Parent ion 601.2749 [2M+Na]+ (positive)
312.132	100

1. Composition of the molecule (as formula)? C15H19N3O3
2. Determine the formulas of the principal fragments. 312.132 C15H19N3NaO3+
3. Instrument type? Bruker timsTOF Pro 2
4. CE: 40 eV
5. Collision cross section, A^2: 246.3
